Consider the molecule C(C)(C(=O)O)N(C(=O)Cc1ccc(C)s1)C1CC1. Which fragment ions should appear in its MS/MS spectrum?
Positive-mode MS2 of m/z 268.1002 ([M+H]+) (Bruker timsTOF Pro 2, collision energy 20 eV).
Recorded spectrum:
# +++ [over 30%]
84.081 [C5H10N+] / 111.027 [C6H7S+] / 130.087 [C6H12NO2+]
# + [up to 5%]
102.093 [C5H12NO+]
